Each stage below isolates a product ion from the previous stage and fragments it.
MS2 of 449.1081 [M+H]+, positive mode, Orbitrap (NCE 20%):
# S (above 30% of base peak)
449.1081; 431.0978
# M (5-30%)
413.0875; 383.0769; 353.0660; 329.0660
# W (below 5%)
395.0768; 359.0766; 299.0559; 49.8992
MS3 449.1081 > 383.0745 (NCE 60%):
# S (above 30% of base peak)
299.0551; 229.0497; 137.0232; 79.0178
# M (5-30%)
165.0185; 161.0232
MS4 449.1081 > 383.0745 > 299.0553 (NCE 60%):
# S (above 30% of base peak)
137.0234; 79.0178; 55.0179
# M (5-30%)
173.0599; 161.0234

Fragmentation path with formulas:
C21H21O11+ -(CH6O3)-> C20H15O8+ -(C4H4O2)-> C16H11O6+
Predicted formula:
C21H20O11
SMILES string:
c1cc(O)c(O)cc1-c1cc(=O)c2c(O)cc(O)c(C3OC(CO)C(O)C(O)C3O)c2o1
Which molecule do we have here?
Orientin
